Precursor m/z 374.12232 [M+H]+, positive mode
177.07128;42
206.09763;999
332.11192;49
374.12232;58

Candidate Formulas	C20H20FNO3S (+0.7 ppm), C10H18F3N7O3S (+1.7 ppm), C15H23F4NOS2 (-1.8 ppm), C14H16N9O2P (-3.8 ppm), C13H23ClF2N3O3P (+4.5 ppm); 54 CHNOPSFCl formulas within 5 ppm
Formula	C20H20FNO3S
Fragments	332.11192 C18H19FNO2S+; 206.09763 C12H13FNO+; 177.07128 C11H10FO+
Rdbe	11
Smiles	CC(=O)Oc1cc2c(s1)CCN(C(C(=O)C1CC1)c1ccccc1F)C2
Name	Prasugrel
Instrument	Orbitrap ID-X
Collision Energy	NCE 20%
